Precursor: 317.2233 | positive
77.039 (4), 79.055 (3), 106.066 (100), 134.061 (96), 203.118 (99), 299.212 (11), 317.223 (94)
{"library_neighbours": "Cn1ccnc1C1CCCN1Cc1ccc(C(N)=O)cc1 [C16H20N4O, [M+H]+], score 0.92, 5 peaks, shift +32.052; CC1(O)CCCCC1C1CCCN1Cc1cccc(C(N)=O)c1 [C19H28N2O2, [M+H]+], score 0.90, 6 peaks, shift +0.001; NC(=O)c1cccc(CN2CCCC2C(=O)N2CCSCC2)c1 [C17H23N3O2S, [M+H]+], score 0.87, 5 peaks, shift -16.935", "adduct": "[M+H]+", "candidate_formulas": "C19H28N2O2 (+3.0 ppm), C14H29ClN6 (+5.7 ppm), C14H26F2N6 (-8.5 ppm), C24H28 (-9.7 ppm); 13 CHNOPSFCl formulas within 10 ppm", "formula": "C19H28N2O2", "smiles": "CC1(O)CCCCC1C1CCCN1Cc1ccc(C(N)=O)cc1", "instrument": "Bruker timsTOF Pro 2", "collision_energy": "20/40/60 eV combined", "ccs": "180.1"}
